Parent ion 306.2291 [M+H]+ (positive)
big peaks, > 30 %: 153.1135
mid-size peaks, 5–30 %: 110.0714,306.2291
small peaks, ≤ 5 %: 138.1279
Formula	C16H27N5O
Precursor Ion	C16H28N5O+
Fragments	153.1135 C7H13N4+, 110.0714 C5H8N3+
Smiles	CN(Cc1nnc2n1CCC2)C(=O)NC1CCCCCCC1
Instrument	Orbitrap ID-X
Collision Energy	NCE 20
